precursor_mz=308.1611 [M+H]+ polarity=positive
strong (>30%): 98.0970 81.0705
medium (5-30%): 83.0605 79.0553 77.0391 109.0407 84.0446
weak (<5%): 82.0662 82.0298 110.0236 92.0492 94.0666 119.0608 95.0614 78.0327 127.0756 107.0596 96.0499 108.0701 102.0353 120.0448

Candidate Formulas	C15H21N3O4 (+2.0 ppm), C13H23F2N3OS (+2.7 ppm), C15H24ClF2NO (+7.7 ppm), C13H20F3N3O2 (+10.0 ppm); 22 CHNOPSFCl formulas within 10 ppm
Formula	C15H21N3O4
Groups	carboxylic acid, amide
Smiles	O=C(CCc1nc(C2CC2)no1)NC1(C(=O)O)CCCCC1
Instrument	Bruker timsTOF Pro 2
Collision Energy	60 eV
Ccs	171.2
